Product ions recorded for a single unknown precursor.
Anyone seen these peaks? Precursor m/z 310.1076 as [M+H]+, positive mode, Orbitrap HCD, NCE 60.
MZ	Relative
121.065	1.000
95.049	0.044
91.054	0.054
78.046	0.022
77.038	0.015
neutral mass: 309.1001
precursor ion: C18H16NO4+
fragments: 121.065 C8H9O+, 95.049 C6H7O+, 91.054 C7H7+
diagnostic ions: 121.065 = methoxybenzyl; 91.054 = benzyl/tropylium
formula: C18H15NO4
rdbe: 12
class: 1-benzylquinolines
groups: carboxylic acid; methoxy; benzene ring; pyridine
smiles: COc1ccc(Cn2cc(C(=O)O)c(=O)c3ccccc32)cc1
name: BQCA
